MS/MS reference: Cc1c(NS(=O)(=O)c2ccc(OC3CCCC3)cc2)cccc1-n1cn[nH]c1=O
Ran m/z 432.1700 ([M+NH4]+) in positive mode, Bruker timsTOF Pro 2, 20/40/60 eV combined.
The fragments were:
strong (>30%): 347.082 415.144
medium (5-30%): 106.066 132.068 133.076 156.996 159.056 173.082 189.077 190.085 191.092
weak (<5%): 93.034 131.061 146.072 196.076 279.087
